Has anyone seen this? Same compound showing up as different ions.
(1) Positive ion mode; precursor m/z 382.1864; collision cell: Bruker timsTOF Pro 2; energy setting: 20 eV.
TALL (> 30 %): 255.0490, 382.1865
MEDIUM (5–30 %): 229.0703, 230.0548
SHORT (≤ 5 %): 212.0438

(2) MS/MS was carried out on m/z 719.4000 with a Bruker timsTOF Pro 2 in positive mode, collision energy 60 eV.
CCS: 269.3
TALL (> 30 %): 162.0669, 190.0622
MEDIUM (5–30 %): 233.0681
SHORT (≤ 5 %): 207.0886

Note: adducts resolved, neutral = 359.1972 from 382.1864 as [M+Na]+; 359.1964 from 719.4000 as [2M+H]+.
1. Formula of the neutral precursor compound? C18H25N5O3
2. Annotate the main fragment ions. from the [M+Na]+ precursor, 255.0490 C10H8N4NaO3+; 230.0548 C9H9N3NaO3+; 229.0703 C9H10N4NaO2+
3. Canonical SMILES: Cc1nn(CC(=O)NC(=O)NC2CCCC(C)C2C)c(=O)c(C#N)c1C
